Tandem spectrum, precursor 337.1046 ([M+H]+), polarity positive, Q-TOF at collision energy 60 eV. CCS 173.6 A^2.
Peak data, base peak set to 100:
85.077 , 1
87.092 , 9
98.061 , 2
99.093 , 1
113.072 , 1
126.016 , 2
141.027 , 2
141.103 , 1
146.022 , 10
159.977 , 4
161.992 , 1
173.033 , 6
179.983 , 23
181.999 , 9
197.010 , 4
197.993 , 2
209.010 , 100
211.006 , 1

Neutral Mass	336.0965
Precursor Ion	C13H17ClF3N4O+
Fragments	209.010 C7H5ClF3N2+, 179.983 C6H2ClF3N+, 146.022 C6H3F3N+
Formula	C13H16ClF3N4O
Rdbe	6
Groups	amide; secondary amine; pyridine; piperazine; trifluoromethyl; aryl chloride
Smiles	C1CN(C(=O)CCNc2ncc(C(F)(F)F)cc2Cl)CCN1
